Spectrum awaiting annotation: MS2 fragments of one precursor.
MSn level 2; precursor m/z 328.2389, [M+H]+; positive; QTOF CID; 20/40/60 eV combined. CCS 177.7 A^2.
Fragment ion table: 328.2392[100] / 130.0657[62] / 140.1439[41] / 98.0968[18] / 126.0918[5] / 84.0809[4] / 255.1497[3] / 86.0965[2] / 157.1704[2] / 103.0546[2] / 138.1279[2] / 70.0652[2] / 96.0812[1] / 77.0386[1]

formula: C20H29N3O
groups: amide; tertiary amine; benzene ring; indole; piperidine
smiles: CCCCN1CCC(NC(=O)CCc2c[nH]c3ccccc23)CC1
